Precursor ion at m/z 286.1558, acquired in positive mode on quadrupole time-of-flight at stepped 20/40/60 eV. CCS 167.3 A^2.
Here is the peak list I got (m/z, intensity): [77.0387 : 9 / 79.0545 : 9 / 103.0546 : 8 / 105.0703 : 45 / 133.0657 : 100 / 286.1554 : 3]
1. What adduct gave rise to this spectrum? [M+H]+
2. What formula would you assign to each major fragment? 133.0657 C9H9O+; 105.0703 C8H9+; 103.0546 C8H7+; 77.0387 C6H5+
3. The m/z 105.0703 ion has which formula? C8H9+
4. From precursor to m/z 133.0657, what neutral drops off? C7H11N3O
5. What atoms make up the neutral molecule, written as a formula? C16H19N3O2
6. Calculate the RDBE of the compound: 9
7. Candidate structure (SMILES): Cc1noc(C2CCN(C(=O)c3cccc(C)c3C)C2)n1
